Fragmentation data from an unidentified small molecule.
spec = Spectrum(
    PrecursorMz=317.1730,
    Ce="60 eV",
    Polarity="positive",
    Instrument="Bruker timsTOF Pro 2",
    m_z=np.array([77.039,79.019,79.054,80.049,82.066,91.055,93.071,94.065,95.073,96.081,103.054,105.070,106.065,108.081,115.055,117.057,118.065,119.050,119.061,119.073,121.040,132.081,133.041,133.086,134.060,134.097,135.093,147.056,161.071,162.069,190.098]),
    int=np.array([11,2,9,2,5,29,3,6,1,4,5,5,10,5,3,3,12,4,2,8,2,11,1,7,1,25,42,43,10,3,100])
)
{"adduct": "[M+H]+", "formula": "C15H20N6O2", "smiles": "N1(Cc2nc(C3CC3)no2)CCCC(c2cc(C(N)=O)[nH]n2)C1"}
